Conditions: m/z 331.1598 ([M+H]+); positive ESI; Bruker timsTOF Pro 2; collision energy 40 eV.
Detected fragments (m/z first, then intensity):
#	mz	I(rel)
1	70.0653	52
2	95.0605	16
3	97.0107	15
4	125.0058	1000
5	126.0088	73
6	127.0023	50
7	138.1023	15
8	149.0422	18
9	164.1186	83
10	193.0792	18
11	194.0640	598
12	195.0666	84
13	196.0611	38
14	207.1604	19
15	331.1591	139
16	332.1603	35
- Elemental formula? C17H22N4OS
- Assigned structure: Cc1ccc(C(=O)N2CCN(c3ccnc(C(C)C)n3)CC2)s1
